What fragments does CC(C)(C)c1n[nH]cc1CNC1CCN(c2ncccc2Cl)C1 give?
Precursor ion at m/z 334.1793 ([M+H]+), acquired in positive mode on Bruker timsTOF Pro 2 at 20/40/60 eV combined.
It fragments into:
s, 30-100%: 122.084 [C7H10N2+] 137.108 [C8H13N2+] 198.080 [C9H13ClN3+]
m, 5-30%: 95.061 [C5H7N2+] 141.022 [C6H6ClN2+] 181.053 [C9H10ClN2+]
CCS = 179.9
